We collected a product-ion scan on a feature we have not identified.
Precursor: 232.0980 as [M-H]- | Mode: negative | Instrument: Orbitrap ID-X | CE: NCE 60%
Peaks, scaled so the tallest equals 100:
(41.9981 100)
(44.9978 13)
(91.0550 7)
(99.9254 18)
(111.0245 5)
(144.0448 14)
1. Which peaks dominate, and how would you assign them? 91.0550 C7H7-, 44.9978 CHO2-, 41.9981 CNO-
2. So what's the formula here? C13H15NO3
3. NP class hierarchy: Alkaloids; Pseudoalkaloids; Isoindole alkaloids
4. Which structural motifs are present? carboxylic acid; lactam; benzene ring
5. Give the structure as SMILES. CC(C)C(C(=O)O)N1Cc2ccccc2C1=O
6. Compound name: (2R)-3-methyl-2-(1-oxo-2,3-dihydro-1H-isoindol-2-yl)butanoic acid
7. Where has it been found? Hericium erinaceus
